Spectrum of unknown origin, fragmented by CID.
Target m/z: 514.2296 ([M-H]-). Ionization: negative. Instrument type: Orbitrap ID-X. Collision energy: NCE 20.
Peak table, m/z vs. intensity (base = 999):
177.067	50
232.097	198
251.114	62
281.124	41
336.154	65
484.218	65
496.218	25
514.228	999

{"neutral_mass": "515.2380", "precursor_ion": "C25H32N5O7-", "formula": "C25H33N5O7", "groups": "carboxylic acid, amide, alcohol, benzene ring", "name": "Asterinin D", "smiles": "CCC(NC(=O)CC(NC(=O)C(CO)NC(=O)C(CC)NC(=O)c1ccc[nH]1)c1ccccc1)C(=O)O", "main_family": "Asteraceae"}
